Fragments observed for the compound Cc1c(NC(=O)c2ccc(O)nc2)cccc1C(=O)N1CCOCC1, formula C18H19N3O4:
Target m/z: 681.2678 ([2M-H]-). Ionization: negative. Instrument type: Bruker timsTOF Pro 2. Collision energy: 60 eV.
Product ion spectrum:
340.1296 999 C18H18N3O4-
297.1263 37 C17H17N2O3-
94.0296 279 C5H4NO-
Ion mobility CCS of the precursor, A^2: 261.2
